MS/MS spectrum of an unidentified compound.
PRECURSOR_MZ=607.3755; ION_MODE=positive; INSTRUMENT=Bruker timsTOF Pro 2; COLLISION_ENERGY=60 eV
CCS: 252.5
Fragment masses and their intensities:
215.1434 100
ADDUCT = [2M+H]+
FORMULA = C18H25NO3
GROUPS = carboxylic acid; amide; benzene ring
SMILES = CC1(C)CCC(C)(C)c2cc(C(=O)NCCC(=O)O)ccc21
NAME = 3-[(5,5,8,8-tetramethyl-5,6,7,8-tetrahydronaphthalen-2-yl)formamido]propanoic acid
